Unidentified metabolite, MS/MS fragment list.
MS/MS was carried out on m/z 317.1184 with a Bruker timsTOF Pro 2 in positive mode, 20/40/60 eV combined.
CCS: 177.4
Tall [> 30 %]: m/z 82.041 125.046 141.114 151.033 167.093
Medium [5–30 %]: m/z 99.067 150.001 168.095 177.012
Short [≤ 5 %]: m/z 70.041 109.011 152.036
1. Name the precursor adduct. [M+H]+
2. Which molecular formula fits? C14H16N6OS
3. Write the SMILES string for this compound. CC(C)n1cnnc1CNC(=O)Nc1nc2ccccc2s1
